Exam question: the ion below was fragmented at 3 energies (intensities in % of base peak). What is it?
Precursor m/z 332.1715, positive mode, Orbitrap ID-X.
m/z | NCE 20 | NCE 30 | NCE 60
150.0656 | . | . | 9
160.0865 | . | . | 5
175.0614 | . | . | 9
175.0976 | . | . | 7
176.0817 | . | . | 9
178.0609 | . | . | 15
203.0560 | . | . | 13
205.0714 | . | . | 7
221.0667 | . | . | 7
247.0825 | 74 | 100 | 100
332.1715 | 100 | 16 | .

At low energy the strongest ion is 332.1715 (C16H22N5O3+), but at high energy 247.0825 (C11H11N4O3+) outgrows it.
adduct	[M+H]+
formula	C16H21N5O3
smiles	Cc1cn2c(nc3c2c(=O)n(CCN2CCCCC2)c(=O)n3C)o1
